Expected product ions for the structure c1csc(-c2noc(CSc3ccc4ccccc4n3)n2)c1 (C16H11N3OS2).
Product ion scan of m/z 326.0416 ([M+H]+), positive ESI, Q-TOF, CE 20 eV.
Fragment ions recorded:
+++ (30-100%): 174.0381 [C10H8NS+] / 202.0329
++ (5-30%): 204.0297 / 326.0419 [C16H12N3OS2+]
+ (0-5%): 176.0347
